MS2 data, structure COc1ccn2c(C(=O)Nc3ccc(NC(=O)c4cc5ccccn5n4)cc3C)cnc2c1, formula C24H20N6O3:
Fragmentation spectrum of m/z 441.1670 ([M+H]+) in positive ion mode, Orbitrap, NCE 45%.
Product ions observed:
**Large** 163.050 [C8H7N2O2+]
**Medium** 145.040 [C8H5N2O+] 149.071 [C8H9N2O+] 175.050 [C9H7N2O2+]
**Small** 135.055 [C7H7N2O+]
